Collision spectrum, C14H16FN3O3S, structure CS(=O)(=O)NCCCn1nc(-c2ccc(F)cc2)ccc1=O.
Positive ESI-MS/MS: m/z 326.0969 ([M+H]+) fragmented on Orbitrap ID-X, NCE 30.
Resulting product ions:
108.011 67 C2H6NO2S+
136.043 91 C4H10NO2S+
191.061 100 C10H8FN2O+
203.062 139 C11H8FN2O+
231.093 999 C13H12FN2O+
326.097 94 C14H17FN3O3S+
